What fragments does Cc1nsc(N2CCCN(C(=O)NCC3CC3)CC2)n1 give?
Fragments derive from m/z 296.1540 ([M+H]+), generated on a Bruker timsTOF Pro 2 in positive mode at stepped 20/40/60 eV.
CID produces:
101.0172 = 7 [C3H5N2S+]; 115.0332 = 11; 128.0282 = 12 [C4H6N3S+]; 142.0437 = 15 [C5H8N3S+]; 156.0596 = 23 [C6H10N3S+]; 157.0525 = 5; 197.0496 = 16 [C7H9N4OS+]; 199.1017 = 100 [C8H15N4S+]; 201.0978 = 6; 225.0807 = 34 [C9H13N4OS+]; 242.1067 = 5 [C9H16N5OS+]; 296.1543 = 58 [C13H22N5OS+]
CCS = 162.8
